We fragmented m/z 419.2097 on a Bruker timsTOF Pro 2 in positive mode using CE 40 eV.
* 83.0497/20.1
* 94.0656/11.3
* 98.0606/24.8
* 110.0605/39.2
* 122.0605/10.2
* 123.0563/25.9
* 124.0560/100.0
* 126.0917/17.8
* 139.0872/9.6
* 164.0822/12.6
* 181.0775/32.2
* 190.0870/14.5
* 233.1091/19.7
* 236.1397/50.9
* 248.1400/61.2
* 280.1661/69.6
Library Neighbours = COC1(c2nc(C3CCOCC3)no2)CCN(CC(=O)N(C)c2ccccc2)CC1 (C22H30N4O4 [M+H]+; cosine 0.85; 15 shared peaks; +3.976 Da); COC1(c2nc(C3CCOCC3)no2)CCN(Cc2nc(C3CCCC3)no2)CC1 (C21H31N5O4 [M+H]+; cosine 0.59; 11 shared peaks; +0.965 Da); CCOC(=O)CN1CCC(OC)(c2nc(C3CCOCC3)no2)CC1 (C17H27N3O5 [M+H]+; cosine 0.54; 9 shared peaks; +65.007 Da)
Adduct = [M+H]+
Formula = C21H27FN4O4
Precursor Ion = C21H28FN4O4+
Smiles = COC1(c2nc(C3CCOCC3)no2)CCN(CC(=O)Nc2ccccc2F)CC1
